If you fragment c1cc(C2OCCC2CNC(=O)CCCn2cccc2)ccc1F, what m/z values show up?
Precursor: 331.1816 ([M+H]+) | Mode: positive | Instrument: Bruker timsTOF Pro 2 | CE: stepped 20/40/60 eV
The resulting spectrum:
strong (30-100%): 136.077; 165.103. medium (5-30%): 146.054 [C10H7F+]; 161.077 [C11H10F+]; 86.060 [C4H8NO+]; 118.066; 80.050 [C5H6N+]; 153.103; 133.046 [C9H6F+]. weak (0-5%): 109.046 [C7H6F+]; 331.182 [C19H24FN2O2+].
CCS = 178.0
